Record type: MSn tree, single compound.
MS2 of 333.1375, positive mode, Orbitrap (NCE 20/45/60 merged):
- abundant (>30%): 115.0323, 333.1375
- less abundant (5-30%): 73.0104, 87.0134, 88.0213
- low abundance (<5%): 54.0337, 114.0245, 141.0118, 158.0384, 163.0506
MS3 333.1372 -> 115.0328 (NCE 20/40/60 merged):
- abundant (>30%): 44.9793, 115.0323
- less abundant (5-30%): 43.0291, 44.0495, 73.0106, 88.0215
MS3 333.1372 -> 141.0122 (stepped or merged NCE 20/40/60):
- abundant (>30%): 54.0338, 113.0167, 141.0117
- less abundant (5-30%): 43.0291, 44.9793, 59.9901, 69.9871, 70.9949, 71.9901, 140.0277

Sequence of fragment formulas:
C16H21N4O2S+ -(C12H14N2O2)-> C4H7N2S+
C16H21N4O2S+ -(C11H16N2O)-> C5H5N2OS+
ADDUCT: [M+H]+
FORMULA: C16H20N4O2S
SMILES: s1c(N)nc(C)c1C(=O)NN=Cc1ccc(OCCCC)cc1
